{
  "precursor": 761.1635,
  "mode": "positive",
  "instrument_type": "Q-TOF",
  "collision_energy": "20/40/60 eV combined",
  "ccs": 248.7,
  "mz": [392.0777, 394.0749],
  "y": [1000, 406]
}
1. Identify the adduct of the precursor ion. [2M+Na]+
2. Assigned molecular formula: C19H16ClN3O3
